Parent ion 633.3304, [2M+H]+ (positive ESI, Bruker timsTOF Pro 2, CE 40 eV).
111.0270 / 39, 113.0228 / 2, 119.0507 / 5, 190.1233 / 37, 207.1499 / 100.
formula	C18H24N2OS
name	N-(butan-2-yl)-3-({[1-(thiophen-2-yl)ethyl]amino}methyl)benzamide
smiles	CCC(C)NC(=O)c1cccc(CNC(C)c2cccs2)c1
